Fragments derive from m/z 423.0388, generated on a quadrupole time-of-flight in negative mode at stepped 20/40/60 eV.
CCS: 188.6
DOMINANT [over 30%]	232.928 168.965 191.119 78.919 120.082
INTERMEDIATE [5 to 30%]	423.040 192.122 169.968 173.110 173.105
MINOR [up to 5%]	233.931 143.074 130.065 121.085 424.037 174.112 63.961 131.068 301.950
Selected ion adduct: [M-H]-. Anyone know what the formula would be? C18H21BrN2O3S. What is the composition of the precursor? C18H20BrN2O3S-. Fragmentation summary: 232.928 C7H6BrO2S-, 191.119 C11H15N2O-, 168.965 C7H6Br-, 120.082 C8H10N-, 78.919 Br-. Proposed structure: c1cc(Br)cc(CS(=O)(=O)N(C)CC(=O)Nc2c(C)cccc2C)c1.
